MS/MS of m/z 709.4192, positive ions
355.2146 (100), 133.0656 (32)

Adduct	[2M+H]+
Formula	C20H26N4O2
Fragments	355.2146 C20H27N4O2+, 133.0656 C9H9O+
Groups	amide, methoxy, benzene ring, pyrrolidine
Smiles	COCc1n[nH]c(C2CN(C(=O)c3c(C)cccc3C)CC2C2CC2)n1
Name	5-[(3R,4R)-4-cyclopropyl-1-(2,6-dimethylbenzoyl)pyrrolidin-3-yl]-3-(methoxymethyl)-1H-1,2,4-triazole
Instrument	Bruker timsTOF Pro 2
Collision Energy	40 eV
Ccs	283.3
